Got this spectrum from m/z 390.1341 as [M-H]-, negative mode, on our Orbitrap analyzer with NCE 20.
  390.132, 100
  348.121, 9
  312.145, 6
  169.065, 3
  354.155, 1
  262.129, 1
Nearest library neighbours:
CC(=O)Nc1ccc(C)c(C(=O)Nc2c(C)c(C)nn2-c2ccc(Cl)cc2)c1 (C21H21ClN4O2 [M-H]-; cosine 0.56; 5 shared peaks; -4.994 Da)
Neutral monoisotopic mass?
391.1411
Candidate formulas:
C18H22ClN5O3 (+0.7 ppm), C13H25ClF3N5OS (-1.7 ppm), C12H23ClN9O2P (+3.3 ppm), C24H25NS2 (-3.7 ppm); 59 CHNOPSFCl formulas within 5 ppm
Determine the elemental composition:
C18H22ClN5O3
Propose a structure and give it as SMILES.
n1(-c2ccccc2Cl)ncc(C(=O)N2CCN(CCO)CC2)c1NC(C)=O
